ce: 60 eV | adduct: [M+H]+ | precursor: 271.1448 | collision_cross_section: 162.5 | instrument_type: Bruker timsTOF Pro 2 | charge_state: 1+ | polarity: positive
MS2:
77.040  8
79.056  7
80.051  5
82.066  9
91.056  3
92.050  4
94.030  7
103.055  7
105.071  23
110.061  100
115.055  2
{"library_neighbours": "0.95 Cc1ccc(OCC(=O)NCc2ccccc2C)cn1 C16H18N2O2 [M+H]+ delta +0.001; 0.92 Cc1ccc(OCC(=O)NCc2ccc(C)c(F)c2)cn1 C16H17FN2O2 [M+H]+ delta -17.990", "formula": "C16H18N2O2", "fragments": "110.061 C6H8NO+; 105.071 C8H9+; 94.030 C5H4NO+; 82.066 C5H8N+; 77.040 C6H5+", "smiles": "Cc1ccc(OCC(=O)NC(C)c2ccccc2)cn1"}
